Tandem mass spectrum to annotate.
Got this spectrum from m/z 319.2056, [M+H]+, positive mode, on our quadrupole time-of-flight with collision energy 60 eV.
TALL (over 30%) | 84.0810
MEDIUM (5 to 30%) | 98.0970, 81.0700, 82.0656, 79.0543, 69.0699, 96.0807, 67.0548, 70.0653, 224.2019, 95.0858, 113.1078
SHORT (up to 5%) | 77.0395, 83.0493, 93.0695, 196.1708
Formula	C15H30N2O3S
Groups	tertiary amine; sulfonamide; piperidine
Smiles	CS(=O)(=O)NC1CCCN(CCCCC2CCOCC2)C1
